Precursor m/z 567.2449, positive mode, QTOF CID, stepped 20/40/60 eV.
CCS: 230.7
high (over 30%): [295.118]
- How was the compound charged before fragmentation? [2M+Na]+
- Formula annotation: C14H16N4O2
- Elemental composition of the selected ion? C28H32N8NaO4+
